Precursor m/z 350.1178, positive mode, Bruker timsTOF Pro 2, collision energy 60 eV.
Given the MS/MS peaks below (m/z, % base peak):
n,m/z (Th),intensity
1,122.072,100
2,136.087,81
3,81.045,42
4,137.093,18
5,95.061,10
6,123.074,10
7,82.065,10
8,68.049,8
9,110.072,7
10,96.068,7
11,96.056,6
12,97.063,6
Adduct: [M+H]+
Formula: C16H19N3O4S
Smiles: Cn1c(CS(=O)(=O)c2ccc3c(c2)OCCCO3)nnc1C1CC1
